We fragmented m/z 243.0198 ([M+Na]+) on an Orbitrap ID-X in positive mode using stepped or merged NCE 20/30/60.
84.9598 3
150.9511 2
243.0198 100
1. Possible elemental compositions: C10H8N2O2S (-0.3 ppm), C8H2F2N6 (-1.5 ppm), C10H5F5 (-2.6 ppm), C5H11F3N2S2 (-4.5 ppm), C7H6F2N2O4 (+4.6 ppm); 11 CHNOPSFCl formulas within 5 ppm
2. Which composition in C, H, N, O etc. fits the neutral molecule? C10H8N2O2S
3. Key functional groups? carboxylic acid, pyridine, thiazole
4. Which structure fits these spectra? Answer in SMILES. n1c(CC(=O)O)csc1-c1ccccn1
